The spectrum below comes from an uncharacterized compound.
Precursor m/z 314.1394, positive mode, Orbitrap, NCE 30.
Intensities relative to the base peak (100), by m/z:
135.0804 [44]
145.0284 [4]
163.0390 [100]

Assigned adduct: [M+H]+. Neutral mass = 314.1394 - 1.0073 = 313.1321 Da.
Neutral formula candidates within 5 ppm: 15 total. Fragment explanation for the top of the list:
C11H19N7O2S +0.1 ppm, 100%
C15H20FNO5 -1.4 ppm, 97%
C18H19NO4 +2.3 ppm, 100%
C8H20FN7O3S -3.6 ppm, 100%
C8H17F2N7O4 +3.6 ppm, 100%
Coverage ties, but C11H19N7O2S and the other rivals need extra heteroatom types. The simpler C18H19NO4 is right (+2.3 ppm; RDBE 10).
MS2 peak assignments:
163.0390 C9H7O3+, loss of C9H13NO; caffeoyl acylium
145.0284 C9H5O2+, loss of C9H15NO2
135.0804 C9H11O+, loss of C9H9NO3
Q: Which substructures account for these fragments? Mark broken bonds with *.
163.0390 *C(=O)C=Cc1ccc(O)c(O)c1
135.0804 *CCc1ccc(OC)cc1
Which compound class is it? Phenols
Matched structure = N-Caffeoyl O-methyltyramine, C18H19NO4, COc1ccc(CCNC(=O)C=Cc2ccc(O)c(O)c2)cc1
